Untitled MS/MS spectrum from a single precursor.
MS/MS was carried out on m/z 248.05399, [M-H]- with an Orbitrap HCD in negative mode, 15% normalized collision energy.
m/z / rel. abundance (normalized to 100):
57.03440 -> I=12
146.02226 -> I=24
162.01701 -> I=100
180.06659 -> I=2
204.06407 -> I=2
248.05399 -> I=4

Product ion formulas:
162.01701 C6H3F3NO-; 146.02226 C6H3F3N-; 57.03440 C3H5O-
Q: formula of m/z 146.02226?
C6H3F3N-
Which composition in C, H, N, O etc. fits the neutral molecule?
C10H10F3NO3
Molecular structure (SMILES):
CC(C)Oc1nc(C(F)(F)F)ccc1C(=O)O
